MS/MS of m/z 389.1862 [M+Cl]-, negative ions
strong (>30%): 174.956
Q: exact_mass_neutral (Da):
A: 354.2168
Q: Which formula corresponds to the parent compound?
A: C19H26N6O
Q: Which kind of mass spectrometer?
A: Orbitrap ID-X
Q: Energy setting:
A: stepped or merged NCE 15/20/60
